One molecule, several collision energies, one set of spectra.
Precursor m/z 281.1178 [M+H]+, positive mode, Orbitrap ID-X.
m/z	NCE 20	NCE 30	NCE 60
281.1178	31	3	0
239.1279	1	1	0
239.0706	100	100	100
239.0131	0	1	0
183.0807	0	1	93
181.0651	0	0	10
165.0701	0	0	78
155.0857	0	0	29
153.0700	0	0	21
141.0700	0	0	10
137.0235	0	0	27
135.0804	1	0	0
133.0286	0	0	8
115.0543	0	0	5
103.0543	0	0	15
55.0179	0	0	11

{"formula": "C18H16O3", "class": "Isoflav-2-enes", "name": "ipriflavone", "smiles": "CC(C)Oc1ccc2c(=O)c(-c3ccccc3)coc2c1"}
